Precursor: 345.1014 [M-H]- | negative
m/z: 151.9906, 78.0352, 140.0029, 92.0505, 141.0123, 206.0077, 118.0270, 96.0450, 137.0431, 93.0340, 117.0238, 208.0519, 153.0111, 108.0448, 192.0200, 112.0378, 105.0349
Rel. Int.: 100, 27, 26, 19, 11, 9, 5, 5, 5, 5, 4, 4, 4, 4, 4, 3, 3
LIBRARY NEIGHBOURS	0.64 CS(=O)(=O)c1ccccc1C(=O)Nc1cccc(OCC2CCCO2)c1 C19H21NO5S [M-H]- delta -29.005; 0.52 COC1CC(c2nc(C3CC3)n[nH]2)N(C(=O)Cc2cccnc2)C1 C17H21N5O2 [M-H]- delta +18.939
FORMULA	C18H19ClN2O3
FRAGMENTS	151.9906 C7H3ClNO-, 140.0029 C7H5ClO-, 78.0352 C5H4N-
SMILES	O=C(O)C1CCCN1Cc1cc(Cl)ccc1OCc1cccnc1
INSTRUMENT	Bruker timsTOF Pro 2
COLLISION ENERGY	60 eV
CCS	180.7
